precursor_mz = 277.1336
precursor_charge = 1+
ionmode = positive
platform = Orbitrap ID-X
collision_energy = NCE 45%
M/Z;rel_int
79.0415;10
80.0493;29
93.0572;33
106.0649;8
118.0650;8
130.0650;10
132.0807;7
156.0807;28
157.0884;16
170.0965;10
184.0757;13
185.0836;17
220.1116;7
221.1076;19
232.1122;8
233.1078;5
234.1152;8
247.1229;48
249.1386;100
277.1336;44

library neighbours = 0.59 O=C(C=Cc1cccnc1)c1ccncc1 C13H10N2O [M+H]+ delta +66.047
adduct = [M+H]+
neutral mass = 276.1263
candidate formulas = C18H16N2O (+0.2 ppm), C12H21ClF4 (-1.7 ppm), C15H17FN2O2 (-3.9 ppm), C6H19F2N6O2P (-4.3 ppm); 10 CHNOPSFCl formulas within 5 ppm
formula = C18H16N2O
fragments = 249.1386 C17H17N2+, 247.1229 C17H15N2+, 80.0493 C5H6N+
class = Organoheterocyclic compounds / Pyridines and derivatives
groups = ketone, pyridine
smiles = O=C1C(=Cc2ccncc2)CCCC1=Cc1ccncc1
name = SC66
